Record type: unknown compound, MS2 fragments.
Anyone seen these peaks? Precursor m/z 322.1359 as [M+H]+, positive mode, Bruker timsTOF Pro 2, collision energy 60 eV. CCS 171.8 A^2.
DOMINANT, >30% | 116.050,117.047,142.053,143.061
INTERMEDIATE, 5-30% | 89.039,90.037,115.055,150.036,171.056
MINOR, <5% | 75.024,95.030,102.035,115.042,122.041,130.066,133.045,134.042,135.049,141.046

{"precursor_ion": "C19H17FN3O+", "fragments": "171.056 C10H7N2O+, 150.036 C8H5FNO+, 135.049 C8H6FN+", "formula": "C19H16FN3O", "groups": "amide, benzene ring, pyrazole, aryl fluoride", "smiles": "O=C(c1cccc(-n2cccn2)c1)N1CCCc2cc(F)ccc21"}
